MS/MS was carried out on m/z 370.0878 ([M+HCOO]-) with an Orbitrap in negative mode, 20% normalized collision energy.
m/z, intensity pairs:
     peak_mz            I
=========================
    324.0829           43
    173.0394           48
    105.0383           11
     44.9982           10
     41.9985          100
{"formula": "C14H16FN3O3S", "smiles": "CCOCCSc1nnc(CNC(=O)c2ccc(F)cc2)o1"}
